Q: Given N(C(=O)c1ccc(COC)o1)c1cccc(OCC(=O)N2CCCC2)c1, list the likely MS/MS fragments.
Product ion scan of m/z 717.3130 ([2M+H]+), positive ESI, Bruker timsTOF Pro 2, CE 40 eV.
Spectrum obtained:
peakList = {72.081: 7, 112.076: 4, 228.066: 12, 256.060: 34, 327.134: 100, 359.161: 8}
CCS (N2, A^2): 254.6
